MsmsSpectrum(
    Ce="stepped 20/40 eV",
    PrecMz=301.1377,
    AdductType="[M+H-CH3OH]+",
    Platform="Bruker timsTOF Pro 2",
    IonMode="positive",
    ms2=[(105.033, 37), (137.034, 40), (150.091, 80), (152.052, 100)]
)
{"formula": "C18H24N2O2S", "rdbe": "8", "smiles": "COc1cc(C)c(CNC(C)c2csc(C3CC3)n2)cc1OC"}
